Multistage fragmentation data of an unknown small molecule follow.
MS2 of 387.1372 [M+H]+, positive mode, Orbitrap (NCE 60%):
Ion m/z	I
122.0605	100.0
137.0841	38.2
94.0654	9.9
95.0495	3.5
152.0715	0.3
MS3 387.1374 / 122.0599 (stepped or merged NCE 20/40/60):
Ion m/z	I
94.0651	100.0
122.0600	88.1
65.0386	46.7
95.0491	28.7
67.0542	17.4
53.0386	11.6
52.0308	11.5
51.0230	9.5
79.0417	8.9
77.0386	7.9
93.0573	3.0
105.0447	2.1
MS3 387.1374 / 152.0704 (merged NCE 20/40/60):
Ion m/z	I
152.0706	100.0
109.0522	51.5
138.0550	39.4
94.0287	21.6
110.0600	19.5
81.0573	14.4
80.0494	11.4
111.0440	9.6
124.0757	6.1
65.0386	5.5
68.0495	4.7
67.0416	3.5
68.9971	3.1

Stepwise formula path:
C20H23N2O4S+, minus C13H15NO3S gives C7H8NO+
Elemental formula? C20H22N2O4S. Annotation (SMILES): COc1ccccc1N(C)S(=O)(=O)c1ccc2c(c1)N(C(=O)C1CC1)CC2.
